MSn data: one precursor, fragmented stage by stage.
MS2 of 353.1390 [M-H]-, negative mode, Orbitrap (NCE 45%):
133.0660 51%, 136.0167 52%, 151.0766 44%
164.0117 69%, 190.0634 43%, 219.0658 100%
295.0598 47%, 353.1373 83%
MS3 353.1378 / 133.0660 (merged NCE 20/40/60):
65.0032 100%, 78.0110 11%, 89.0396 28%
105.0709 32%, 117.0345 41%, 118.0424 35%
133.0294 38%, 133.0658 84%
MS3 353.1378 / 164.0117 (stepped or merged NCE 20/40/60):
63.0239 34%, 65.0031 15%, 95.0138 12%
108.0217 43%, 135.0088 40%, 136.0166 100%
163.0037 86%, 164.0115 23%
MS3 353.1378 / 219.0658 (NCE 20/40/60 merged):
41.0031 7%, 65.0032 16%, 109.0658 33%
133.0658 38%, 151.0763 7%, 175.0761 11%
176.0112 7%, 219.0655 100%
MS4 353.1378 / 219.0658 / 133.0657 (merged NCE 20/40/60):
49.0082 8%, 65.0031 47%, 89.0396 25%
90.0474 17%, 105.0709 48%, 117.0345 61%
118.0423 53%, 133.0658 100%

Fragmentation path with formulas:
C21H21O5-, minus C12H12O4 gives C9H9O-
C21H21O5-, minus C13H17O gives C8H4O4-
C21H21O5-, minus C9H10O gives C12H11O4-, minus C3H2O3 gives C9H9O-
Neutral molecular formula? C21H22O5
SMILES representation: COc1ccc(C2CC(=O)c3c(cc(O)c(CC=C(C)C)c3O)O2)cc1
